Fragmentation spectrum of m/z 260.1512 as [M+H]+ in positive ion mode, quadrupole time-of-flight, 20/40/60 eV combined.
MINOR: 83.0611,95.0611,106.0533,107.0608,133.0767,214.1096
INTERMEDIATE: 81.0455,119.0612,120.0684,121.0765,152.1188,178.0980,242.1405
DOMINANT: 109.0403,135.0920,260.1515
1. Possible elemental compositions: C10H18FN5O2 (-2.0 ppm), C13H17N5O (+2.4 ppm), C13H25NS2 (+4.2 ppm), C8H17F4N5 (+7.4 ppm), C12H21NO5 (+7.5 ppm); 8 CHNOPSFCl formulas within 10 ppm
2. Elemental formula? C13H17N5O
3. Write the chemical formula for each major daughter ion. 152.1188 C8H14N3+, 135.0920 C8H11N2+, 109.0403 C5H5N2O+
4. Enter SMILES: n12ccnc1CC(CNC(=O)c1c[nH]c(C)n1)CC2
